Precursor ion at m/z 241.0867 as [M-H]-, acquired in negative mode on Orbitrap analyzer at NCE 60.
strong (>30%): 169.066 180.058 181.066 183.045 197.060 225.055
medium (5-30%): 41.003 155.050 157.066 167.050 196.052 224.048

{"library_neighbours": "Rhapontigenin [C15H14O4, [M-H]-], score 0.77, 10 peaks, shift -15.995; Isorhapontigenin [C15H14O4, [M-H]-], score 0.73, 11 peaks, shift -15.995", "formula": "C15H14O3", "fragments": "225.055 C14H9O3-, 197.060 C13H9O2-, 181.066 C13H9O-, 180.058 C13H8O-", "class": "Phenylpropanoids and polyketides / Stilbenes", "np_class": "Shikimates and Phenylpropanoids / Stilbenoids / Monomeric stilbenes", "smiles": "COc1cc(O)cc(C=Cc2cccc(O)c2)c1", "name": "Thunalbene", "main_family": "Orchidaceae"}
